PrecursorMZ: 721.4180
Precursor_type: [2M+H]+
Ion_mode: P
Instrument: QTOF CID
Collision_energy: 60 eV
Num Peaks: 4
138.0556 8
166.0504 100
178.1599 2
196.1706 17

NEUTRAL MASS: 360.2049
FORMULA: C20H28N2O4
SMILES: C1(C)(C)CN(C(=O)Cn2c(C)cc(O)cc2=O)CC2(CC3CCC2C3)O1
